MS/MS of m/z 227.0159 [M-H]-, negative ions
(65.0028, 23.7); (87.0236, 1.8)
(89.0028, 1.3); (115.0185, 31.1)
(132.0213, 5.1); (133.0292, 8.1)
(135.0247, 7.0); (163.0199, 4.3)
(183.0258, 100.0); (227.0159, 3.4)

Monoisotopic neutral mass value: 228.0234
Best-fit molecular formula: C10H6F2O4
Annotated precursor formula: C10H5F2O4-
What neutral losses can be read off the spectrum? CO2 (carbon dioxide) to 183.0258
Key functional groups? carboxylic acid; benzene ring; furan
Compound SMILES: O=C(O)c1cc2ccc(OC(F)F)cc2o1
Which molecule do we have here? 6-(difluoromethoxy)-1-benzofuran-2-carboxylic acid
MS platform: Orbitrap ID-X
Collision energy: stepped or merged NCE 15/20/60
